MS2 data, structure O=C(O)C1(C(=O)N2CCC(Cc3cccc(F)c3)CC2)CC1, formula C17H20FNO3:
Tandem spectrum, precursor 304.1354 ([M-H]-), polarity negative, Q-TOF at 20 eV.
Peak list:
84.0462	27
109.0466	14
135.0610	3
163.0927	80
232.1147	3
260.1461	100
304.1361	15
Collision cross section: 179.3
